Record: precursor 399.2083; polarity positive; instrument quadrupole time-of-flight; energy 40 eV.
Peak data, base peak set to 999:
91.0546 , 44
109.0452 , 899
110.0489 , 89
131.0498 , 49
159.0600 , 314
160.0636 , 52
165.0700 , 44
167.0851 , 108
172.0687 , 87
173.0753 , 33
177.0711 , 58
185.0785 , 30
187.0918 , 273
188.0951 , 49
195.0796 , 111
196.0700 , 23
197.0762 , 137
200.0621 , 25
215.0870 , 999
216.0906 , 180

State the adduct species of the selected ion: [M+H]+
Deduce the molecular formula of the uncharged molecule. C23H27FN2O3
Candidate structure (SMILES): O=C1CCC(NCc2cccc(OCc3ccccc3F)c2)C(C2CCCO2)N1
